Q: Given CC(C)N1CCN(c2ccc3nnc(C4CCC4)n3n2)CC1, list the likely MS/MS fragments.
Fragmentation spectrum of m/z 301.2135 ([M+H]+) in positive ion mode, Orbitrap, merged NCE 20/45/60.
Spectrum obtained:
44.049 (67) [C2H6N+]; 86.096 (74) [C5H12N+]; 107.060 (41); 147.067 (32) [C7H7N4+]; 162.077 (41) [C7H8N5+]; 188.093 (224) [C9H10N5+]; 216.124 (206) [C11H14N5+]; 231.135 (83) [C11H15N6+]; 259.167 (123) [C13H19N6+]; 273.182 (100) [C14H21N6+]; 301.213 (999) [C16H25N6+]
